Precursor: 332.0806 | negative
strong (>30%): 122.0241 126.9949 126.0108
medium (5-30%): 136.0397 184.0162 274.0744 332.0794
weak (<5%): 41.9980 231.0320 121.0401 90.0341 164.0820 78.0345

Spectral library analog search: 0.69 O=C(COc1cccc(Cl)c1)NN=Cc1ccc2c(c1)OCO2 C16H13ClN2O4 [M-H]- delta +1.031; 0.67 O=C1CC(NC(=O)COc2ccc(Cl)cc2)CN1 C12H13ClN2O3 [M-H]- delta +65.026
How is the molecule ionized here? [M-H]-
Formulas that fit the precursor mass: C16H16ClN3O3 (-0.4 ppm), C11H13F2N5O5 (-1.8 ppm), C10H17F2NO9 (+2.2 ppm), C13H17ClFN3O4 (-3.9 ppm), C10H16F4N3O3P (+4.0 ppm); 32 CHNOPSFCl formulas within 5 ppm
Which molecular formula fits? C16H16ClN3O3
Main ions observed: 184.0162 C8H7ClNO2-; 126.9949 C6H4ClO-; 41.9980 CNO-
RDBE: 10
Functional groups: amide, benzene ring, pyridine, aryl chloride
Assigned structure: O=C(COc1ccccc1Cl)NCCNC(=O)c1cccnc1
Title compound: N-{2-[2-(2-Chloro-phenoxy)-acetylamino]-ethyl}-nicotinamide
Instrument: Orbitrap ID-X
CE: stepped or merged NCE 20/30/60
